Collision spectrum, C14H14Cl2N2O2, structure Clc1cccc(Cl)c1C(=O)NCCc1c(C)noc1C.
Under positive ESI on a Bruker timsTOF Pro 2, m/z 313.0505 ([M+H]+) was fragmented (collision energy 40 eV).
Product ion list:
- 172.9562=100 [C7H3Cl2O+]
- 82.0655=23 [C5H8N+]
- 144.9611=9 [C6H3Cl2+]
- 124.0761=9 [C7H10NO+]
CCS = 163.8
